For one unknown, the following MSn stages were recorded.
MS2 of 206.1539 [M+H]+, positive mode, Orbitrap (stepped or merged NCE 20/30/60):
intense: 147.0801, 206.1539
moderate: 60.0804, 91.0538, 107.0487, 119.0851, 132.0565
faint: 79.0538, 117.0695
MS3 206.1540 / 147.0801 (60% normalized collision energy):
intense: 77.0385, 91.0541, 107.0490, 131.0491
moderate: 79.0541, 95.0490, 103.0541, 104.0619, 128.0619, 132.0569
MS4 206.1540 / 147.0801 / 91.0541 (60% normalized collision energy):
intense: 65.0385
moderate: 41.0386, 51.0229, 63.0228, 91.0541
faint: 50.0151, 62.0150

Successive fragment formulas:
C13H20NO+, minus C3H9N gives C10H11O+, minus C3H4O gives C7H7+
formula: C13H19NO
smiles: CCCNC1CCc2c(O)cccc2C1
